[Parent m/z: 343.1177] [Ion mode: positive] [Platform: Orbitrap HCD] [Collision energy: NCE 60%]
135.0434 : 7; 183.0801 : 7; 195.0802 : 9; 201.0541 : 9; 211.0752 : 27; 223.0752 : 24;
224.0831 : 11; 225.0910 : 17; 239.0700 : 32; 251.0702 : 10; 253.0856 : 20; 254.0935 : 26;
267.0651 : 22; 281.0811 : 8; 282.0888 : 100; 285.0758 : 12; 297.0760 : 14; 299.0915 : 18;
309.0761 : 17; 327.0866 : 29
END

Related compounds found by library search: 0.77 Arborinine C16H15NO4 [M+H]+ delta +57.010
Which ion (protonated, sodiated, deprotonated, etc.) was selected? [M+H]+
Possible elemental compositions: C19H18O6 (+0.2 ppm), C11H22N2O8S (+2.2 ppm), C13H24Cl2N2O4 (-2.6 ppm), C16H19FO7 (-3.1 ppm), C18H13F3N4 (+3.5 ppm); 42 CHNOPSFCl formulas within 5 ppm
Identify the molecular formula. C19H18O6
Into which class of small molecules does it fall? Phenylpropanoids and polyketides > Flavonoids
NP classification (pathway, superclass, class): Shikimates and Phenylpropanoids / Flavonoids
Structure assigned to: Tetramethylkaempferol
Structure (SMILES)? O(C)c1cc(OC)cc2oc(-c3ccc(OC)cc3)c(OC)c(=O)c12
Most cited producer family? Zingiberaceae
